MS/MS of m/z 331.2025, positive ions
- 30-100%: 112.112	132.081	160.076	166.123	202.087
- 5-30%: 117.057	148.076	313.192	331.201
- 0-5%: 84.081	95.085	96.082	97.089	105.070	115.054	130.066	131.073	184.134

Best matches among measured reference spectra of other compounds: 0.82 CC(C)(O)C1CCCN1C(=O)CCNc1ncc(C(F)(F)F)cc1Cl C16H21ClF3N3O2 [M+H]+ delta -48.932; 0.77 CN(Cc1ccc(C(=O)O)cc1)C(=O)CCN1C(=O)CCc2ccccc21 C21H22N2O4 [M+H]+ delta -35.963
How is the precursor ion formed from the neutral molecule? [M+H]+
Molecular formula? C19H26N2O3
Product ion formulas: 166.123 C10H16NO+, 132.081 C9H10N+, 112.112 C7H14N+
Single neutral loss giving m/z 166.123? C9H11NO2
Any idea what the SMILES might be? CC(C)(O)C1CCCN1C(=O)CCN1C(=O)CCc2ccccc21
Compound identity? 1-{3-[2-(2-hydroxypropan-2-yl)pyrrolidin-1-yl]-3-oxopropyl}-1,2,3,4-tetrahydroquinolin-2-one
Instrument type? Bruker timsTOF Pro 2
Energy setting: stepped 20/40/60 eV
Collision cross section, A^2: 179.4
